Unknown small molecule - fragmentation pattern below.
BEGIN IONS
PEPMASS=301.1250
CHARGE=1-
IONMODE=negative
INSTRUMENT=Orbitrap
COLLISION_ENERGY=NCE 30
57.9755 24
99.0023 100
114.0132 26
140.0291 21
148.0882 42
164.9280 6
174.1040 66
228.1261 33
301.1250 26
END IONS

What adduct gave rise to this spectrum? [M-H]-
What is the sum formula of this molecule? C14H18N6S
Molecular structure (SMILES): Cc1cc(NC2CN(c3nnc(C)s3)C2)nc(C2CC2)n1
